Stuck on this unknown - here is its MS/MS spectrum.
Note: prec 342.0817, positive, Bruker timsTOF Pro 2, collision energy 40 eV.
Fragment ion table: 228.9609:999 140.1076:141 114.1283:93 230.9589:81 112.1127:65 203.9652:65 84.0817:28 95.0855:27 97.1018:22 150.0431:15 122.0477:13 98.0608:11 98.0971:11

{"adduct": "[M+H]+", "formula": "C14H20BrN3O2", "smiles": "Cn1cc(Br)c(NC(=O)N2CCCCCCC2)cc1=O"}
